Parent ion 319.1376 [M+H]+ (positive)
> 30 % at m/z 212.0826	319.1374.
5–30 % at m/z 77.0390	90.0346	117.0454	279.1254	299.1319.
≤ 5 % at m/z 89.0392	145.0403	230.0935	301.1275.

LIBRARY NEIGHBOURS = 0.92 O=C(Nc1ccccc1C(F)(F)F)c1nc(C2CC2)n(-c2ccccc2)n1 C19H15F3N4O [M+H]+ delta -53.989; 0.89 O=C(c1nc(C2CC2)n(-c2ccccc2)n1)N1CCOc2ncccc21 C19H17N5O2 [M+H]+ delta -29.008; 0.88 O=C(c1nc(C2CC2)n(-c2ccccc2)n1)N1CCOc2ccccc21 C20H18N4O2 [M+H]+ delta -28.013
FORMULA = C16H16F2N4O
RDBE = 10
GROUPS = amide, benzene ring
SMILES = O=C(NC1(C(F)F)CC1)c1nc(C2CC2)n(-c2ccccc2)n1
INSTRUMENT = Bruker timsTOF Pro 2
COLLISION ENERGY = stepped 20/40/60 eV
CCS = 179.5
